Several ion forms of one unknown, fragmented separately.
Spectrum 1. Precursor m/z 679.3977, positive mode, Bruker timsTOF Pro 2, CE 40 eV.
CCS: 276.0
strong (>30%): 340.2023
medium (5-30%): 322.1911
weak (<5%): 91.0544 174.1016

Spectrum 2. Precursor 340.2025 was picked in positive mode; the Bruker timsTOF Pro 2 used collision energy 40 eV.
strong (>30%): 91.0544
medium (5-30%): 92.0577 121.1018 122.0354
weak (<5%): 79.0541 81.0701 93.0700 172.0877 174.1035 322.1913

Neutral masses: 339.1952 from 679.3977 as [2M+H]+, 339.1952 from 340.2025 as [M+H]+.
Deduce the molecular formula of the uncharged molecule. C20H25N3O2. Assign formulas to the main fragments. from the [M+H]+ precursor, 174.1035 C10H12N3+, 122.0354 C5H4N3O+, 121.1018 C9H13+, 91.0544 C7H7+. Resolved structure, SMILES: O=C(Nc1cnn(Cc2ccccc2)c1)C1CC2CC(O)CC(C2)C1. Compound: N-(1-benzyl-1H-pyrazol-4-yl)-7-hydroxybicyclo[3.3.1]nonane-3-carboxamide.
